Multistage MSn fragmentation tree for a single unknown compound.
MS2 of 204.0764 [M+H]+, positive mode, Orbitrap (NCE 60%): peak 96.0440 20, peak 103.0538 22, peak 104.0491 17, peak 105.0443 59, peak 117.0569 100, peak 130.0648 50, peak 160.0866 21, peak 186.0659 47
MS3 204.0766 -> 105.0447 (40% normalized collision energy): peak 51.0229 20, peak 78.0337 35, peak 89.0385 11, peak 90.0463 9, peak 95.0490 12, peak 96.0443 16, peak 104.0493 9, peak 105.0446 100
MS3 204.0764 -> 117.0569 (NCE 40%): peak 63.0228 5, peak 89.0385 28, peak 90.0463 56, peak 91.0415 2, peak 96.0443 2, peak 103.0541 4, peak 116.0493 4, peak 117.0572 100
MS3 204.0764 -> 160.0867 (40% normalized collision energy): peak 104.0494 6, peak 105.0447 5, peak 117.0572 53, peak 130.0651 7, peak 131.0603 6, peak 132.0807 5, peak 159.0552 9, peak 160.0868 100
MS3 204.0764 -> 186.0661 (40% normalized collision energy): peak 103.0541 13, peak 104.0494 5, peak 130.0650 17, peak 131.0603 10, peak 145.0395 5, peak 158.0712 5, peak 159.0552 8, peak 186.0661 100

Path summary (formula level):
C10H10N3O2+ -(CO2)-> C9H10N3+
C10H10N3O2+ -(H2O)-> C10H8N3O+
Identify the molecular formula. C10H9N3O2. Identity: 1-methyl-3-(pyridin-3-yl)-1H-pyrazole-4-carboxylic acid. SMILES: Cn1cc(C(=O)O)c(-c2cccnc2)n1.
